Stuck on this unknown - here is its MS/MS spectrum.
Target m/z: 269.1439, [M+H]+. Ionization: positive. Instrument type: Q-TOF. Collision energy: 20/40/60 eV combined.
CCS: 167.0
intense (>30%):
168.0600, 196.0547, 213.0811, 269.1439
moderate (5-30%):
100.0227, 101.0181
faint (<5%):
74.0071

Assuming [M+H]+, what neutral mass results? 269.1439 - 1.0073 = 268.1366 Da.
10 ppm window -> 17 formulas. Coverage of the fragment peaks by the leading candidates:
C12H20N4OS +3.1 ppm, 83%
C9H18F2N4O3 +7.2 ppm, 82%
C14H21ClN2O +8.9 ppm, 79%
Top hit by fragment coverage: C12H20N4OS [+3.1 ppm, RDBE 5]
Annotated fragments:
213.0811 C8H13N4OS+, loss of butene (C4H8)
196.0547 C8H10N3OS+, loss of C4H11N
168.0600 C7H10N3S+, loss of C5H11NO
Fragment-to-structure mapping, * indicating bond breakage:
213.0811 *NC(=O)C(C)Nc1nc(C2CC2)ns1
196.0547 *C(=O)C(C)Nc1nc(C2CC2)ns1
168.0600 *C(C)Nc1nc(C2CC2)ns1
With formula C12H20N4OS, the structure that explains the spectrum is CC(Nc1nc(C2CC2)ns1)C(=O)NC(C)(C)C.
